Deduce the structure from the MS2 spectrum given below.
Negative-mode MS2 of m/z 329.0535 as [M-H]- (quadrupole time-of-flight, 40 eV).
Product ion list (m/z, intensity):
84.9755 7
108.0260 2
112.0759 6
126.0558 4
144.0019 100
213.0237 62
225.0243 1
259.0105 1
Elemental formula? C14H16ClFN2O2S
Identify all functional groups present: amide; thioether; benzene ring; aryl fluoride; aryl chloride
Write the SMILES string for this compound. CCCC(=O)N1CSCC1C(=O)Nc1cc(F)ccc1Cl
